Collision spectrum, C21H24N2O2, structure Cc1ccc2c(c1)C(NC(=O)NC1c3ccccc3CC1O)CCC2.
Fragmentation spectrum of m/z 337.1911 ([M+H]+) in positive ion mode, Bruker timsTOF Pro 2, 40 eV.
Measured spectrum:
Product m/z  Height  ion
79.055  2  C6H7+
91.055  4  C7H7+
105.070  17  C8H9+
115.055  4  C9H7+
117.070  2  C9H9+
130.078  5  C10H10+
133.065  100  C9H9O+
145.102  76  C11H13+
